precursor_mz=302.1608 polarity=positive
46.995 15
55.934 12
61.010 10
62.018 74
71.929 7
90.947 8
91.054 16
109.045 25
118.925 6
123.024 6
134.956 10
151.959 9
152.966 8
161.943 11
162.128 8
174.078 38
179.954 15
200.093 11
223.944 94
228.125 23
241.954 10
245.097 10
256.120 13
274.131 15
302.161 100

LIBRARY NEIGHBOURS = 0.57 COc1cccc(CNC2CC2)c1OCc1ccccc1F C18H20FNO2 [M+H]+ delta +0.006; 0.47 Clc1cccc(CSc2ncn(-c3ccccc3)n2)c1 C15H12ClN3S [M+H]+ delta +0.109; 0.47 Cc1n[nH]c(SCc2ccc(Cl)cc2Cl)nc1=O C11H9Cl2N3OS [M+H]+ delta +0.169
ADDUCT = [M+H]+
FORMULA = C15H19N5O2
FRAGMENTS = 274.131 C13H16N5O2+, 256.120 C13H14N5O+, 228.125 C12H14N5+, 200.093 C10H10N5+, 174.078 C8H8N5+
NEUTRAL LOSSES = C2H4 (ethylene) to 274.131, C2H6O (ethanol) to 256.120
SMILES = c1(-n2cccn2)ccc(N2CCC(C(=O)OCC)CC2)nn1
INSTRUMENT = Orbitrap ID-X
COLLISION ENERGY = stepped or merged NCE 20/45/60
